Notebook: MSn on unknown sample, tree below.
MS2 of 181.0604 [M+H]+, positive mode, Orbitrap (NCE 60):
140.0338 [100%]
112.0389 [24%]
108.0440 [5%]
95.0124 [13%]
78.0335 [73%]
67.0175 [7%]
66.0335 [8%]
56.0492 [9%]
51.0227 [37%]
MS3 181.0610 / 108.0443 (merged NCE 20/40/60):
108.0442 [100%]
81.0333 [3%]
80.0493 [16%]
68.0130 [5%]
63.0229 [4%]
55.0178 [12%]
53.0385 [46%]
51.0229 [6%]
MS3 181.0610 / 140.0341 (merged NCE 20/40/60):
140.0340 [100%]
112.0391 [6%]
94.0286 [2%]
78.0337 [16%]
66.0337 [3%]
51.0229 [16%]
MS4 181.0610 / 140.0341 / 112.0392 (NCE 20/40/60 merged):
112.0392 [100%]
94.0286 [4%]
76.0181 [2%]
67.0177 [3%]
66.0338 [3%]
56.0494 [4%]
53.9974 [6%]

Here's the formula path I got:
C8H9N2O3+, minus C2H3NO2 gives C6H6NO+
C8H9N2O3+, minus C2H3N gives C6H6NO3+, minus CO gives C5H6NO2+
Top-ranked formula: C8H8N2O3
Proposed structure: O=C(NC)c1ccc(C(=O)O)cn1
